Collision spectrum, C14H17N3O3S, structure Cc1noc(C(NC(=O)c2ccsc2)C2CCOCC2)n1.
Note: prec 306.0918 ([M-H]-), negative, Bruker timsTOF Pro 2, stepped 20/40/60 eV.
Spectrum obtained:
(82.997, 109) (C4H3S-); (126.002, 269) (C5H4NOS-); (164.017, 46) (C8H6NOS-); (192.047, 28); (222.060, 999) (C11H12NO2S-); (265.067, 233) (C12H13N2O3S-); (306.093, 241) (C14H16N3O3S-)
CCS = 176.2
